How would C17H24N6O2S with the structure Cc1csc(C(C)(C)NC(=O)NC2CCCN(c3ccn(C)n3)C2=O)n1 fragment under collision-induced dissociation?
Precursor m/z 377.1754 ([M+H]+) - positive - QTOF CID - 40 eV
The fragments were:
major, 30-100% at m/z 177.114 [C9H13N4+] / 150.103 [C8H12N3+] / 140.053 [C7H10NS+].
moderate, 5-30% at m/z 221.104 [C10H13N4O2+] / 195.125 [C9H15N4O+] / 178.102 / 98.072 [C4H8N3+].
minor, 0-5% at m/z 183.059 [C8H11N2OS+].
CCS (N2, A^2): 189.9
